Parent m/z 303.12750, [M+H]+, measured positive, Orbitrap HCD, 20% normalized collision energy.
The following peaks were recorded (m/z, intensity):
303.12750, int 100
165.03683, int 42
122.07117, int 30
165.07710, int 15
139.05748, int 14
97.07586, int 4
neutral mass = 302.1201
fragments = 165.07710 C7H9N4O+; 165.03683 C9H9OS+; 122.07117 C6H8N3+
formula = C15H18N4OS
rdbe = 9
smiles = Cc1nn(C)cc1C=NNC(=O)c1csc2c1CCCC2
